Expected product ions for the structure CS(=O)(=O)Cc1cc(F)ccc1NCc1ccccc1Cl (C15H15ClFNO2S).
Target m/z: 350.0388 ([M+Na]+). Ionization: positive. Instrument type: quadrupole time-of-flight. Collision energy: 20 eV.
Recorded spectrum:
m/z 102.9825 | 74; 248.0648 | 1000; 249.0612 | 49; 249.0724 | 35; 270.0467 | 877; 350.0330 | 74
CCS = 172.8
